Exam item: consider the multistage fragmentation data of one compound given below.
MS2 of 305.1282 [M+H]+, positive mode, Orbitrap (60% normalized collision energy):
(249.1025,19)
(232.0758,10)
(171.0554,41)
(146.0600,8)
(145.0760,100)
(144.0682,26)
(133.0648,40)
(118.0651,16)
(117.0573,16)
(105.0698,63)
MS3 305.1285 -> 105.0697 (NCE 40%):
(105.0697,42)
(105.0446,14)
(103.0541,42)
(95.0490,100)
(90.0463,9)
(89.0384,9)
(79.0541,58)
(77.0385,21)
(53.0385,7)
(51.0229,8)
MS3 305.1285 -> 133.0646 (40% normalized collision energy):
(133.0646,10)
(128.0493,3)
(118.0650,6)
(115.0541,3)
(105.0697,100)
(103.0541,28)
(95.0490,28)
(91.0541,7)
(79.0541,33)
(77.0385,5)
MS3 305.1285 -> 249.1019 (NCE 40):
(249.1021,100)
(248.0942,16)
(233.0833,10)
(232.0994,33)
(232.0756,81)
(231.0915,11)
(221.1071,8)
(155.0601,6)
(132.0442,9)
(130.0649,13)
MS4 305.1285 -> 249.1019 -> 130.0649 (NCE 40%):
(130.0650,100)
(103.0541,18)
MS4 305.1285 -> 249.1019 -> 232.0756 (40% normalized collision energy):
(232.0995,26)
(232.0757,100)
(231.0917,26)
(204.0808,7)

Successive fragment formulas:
C19H17N2O2+ -(C11H8N2O2)-> C8H9+
C19H17N2O2+ -(C10H8N2O)-> C9H9O+
C19H17N2O2+ -(C3H4O)-> C16H13N2O+ -(C7H5NO)-> C9H8N+
C19H17N2O2+ -(C3H4O)-> C16H13N2O+ -(H3N)-> C16H10NO+
Proposed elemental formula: C19H16N2O2
Identity: N-(quinolin-3-yl)-3,4-dihydro-2H-1-benzopyran-4-carboxamide
In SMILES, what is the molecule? O=C(Nc1cnc2ccccc2c1)C1CCOc2ccccc21
